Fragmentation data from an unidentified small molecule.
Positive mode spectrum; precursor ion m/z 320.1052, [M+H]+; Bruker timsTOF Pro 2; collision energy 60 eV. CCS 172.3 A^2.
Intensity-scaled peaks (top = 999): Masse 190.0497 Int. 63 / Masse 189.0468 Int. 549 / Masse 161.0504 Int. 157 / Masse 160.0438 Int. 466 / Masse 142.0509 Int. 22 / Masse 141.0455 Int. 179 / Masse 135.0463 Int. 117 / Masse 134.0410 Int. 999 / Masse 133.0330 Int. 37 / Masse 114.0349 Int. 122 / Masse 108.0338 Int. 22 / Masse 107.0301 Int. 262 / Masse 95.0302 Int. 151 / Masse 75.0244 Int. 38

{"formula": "C15H14FN3O4", "groups": "carboxylic acid; amide; benzene ring; morpholine; pyrazole; aryl fluoride", "smiles": "O=C(O)C1COCCN1C(=O)c1ccn(-c2ccc(F)cc2)n1"}
